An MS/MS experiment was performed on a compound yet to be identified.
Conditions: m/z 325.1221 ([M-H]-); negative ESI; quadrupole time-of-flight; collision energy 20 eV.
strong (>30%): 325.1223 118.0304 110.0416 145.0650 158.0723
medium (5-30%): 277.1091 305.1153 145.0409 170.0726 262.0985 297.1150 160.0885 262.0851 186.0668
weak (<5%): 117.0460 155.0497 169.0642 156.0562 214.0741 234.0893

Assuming [M-H]-, what neutral mass results? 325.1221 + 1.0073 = 326.1294 Da.
Of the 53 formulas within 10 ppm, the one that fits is C16H15FN6O (+0.7 ppm, RDBE 12).
Given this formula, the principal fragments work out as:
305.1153 C16H13N6O-, loss of hydrogen fluoride (FH)
145.0409 C8H5N2O-, loss of C8H9FN4
118.0304 C7H4NO-, loss of C9H10FN5
117.0460 C7H5N2-, loss of C9H9FN4O
110.0416 C6H5FN-, loss of C10H9N5O
Which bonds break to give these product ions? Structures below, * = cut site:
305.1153 *c1ccccc1NC(=O)CNc1cccc(-n2nnnc2C)c1
118.0304 *C(=O)Nc1ccccc1*
110.0416 *Nc1ccccc1F
The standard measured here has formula C16H15FN6O and structure Cc1nnnn1-c1cccc(NCC(=O)Nc2ccccc2F)c1.
